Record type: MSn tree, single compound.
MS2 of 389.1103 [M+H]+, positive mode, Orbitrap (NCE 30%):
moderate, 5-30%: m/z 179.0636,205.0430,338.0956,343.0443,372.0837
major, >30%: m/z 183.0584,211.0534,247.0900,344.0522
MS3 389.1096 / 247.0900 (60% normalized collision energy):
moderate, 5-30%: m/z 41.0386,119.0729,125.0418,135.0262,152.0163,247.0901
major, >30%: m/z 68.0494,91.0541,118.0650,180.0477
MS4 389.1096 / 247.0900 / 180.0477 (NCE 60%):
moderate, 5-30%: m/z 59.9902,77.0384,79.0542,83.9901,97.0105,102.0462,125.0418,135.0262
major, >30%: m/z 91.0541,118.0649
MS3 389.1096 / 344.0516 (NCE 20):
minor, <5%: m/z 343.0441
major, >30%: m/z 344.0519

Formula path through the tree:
C18H21N4O2S2+, minus C5H6N2OS gives C13H15N2OS+, minus C4H5N gives C9H10NOS+
C18H21N4O2S2+, minus C2H7N gives C16H14N3O2S2+
Empirical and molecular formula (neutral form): C18H20N4O2S2. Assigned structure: S(c1nc(=O)cc(C)[nH]1)C(CC)C(=O)Nc1sc2c(c1C#N)CCCC2.
